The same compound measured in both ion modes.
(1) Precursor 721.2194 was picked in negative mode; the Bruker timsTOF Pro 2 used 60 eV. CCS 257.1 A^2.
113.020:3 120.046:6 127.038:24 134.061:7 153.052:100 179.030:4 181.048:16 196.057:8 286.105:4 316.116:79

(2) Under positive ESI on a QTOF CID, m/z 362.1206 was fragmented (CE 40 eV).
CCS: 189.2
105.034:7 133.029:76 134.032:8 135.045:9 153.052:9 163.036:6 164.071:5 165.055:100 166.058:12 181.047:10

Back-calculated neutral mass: 361.1133 from 721.2194 as [2M-H]-; 361.1133 from 362.1206 as [M+H]+.
FORMULA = C19H17F2NO4
FRAGMENTS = from the [2M-H]- precursor, 316.116 C18H16F2NO2-; 286.105 C17H14F2NO-; 153.052 C9H7F2-; 134.061 C8H8NO-
NAME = 5-({[2-(3,4-difluorophenyl)cyclopropyl]formamido}methyl)-2-methoxybenzoic acid
SMILES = COc1ccc(CNC(=O)C2CC2c2ccc(F)c(F)c2)cc1C(=O)O
